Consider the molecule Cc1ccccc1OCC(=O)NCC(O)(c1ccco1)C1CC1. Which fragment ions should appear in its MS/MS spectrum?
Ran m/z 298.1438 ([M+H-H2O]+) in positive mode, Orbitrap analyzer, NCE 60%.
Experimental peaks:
mz,intensity
55.0179,5
65.0387,5
79.0543,11
81.0337,5
91.0544,100
93.0701,15
95.0494,9
103.0545,5
105.0701,17
106.0654,6
109.0651,21
115.0546,5
120.0812,6
121.0652,16
134.0606,7
